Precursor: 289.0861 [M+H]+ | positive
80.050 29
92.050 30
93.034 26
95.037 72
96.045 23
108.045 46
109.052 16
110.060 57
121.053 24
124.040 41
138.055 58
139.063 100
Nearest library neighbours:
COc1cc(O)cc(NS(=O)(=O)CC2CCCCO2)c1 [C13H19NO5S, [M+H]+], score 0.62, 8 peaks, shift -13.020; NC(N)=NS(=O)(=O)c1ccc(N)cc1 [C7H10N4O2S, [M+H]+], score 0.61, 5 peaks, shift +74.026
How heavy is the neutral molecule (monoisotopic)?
288.0780
Anyone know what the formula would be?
C11H16N2O5S
Structure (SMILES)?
COc1cccc(NS(=O)(=O)N2CCOCC2)c1O
Which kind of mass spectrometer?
Bruker timsTOF Pro 2
Collision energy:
40 eV
Collision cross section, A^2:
158.0
